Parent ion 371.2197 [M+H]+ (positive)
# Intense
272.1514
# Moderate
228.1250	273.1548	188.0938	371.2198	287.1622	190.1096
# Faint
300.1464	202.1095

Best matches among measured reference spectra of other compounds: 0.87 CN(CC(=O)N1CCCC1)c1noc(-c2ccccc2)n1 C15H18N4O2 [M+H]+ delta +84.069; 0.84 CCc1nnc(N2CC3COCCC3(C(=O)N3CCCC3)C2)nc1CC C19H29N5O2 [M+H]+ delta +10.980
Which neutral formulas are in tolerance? C11H28ClFN10O (+1.1 ppm), C19H26N6O2 (+1.9 ppm), C19H28F6 (+7.8 ppm), C19H31FN2O2S (+9.2 ppm), C11H27FN8O5 (+9.7 ppm); 50 CHNOPSFCl formulas within 10 ppm
What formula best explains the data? C19H26N6O2
Which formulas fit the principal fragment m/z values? 300.1464 C15H18N5O2+; 287.1622 C14H19N6O+; 272.1514 C14H18N5O+; 228.1250 C12H14N5+; 202.1095 C10H12N5+; 190.1096 C9H12N5+; 188.0938 C9H10N5+
How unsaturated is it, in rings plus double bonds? 10
Translate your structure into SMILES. O=C(CN(CC1CCCO1)c1ncnc2c1ncn2C1CC1)N1CCCC1
What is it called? 2-[(9-cyclopropyl-9H-purin-6-yl)[(oxolan-2-yl)methyl]amino]-1-(pyrrolidin-1-yl)ethan-1-one
MS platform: Bruker timsTOF Pro 2
CE: 40 eV
Collision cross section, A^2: 190.5
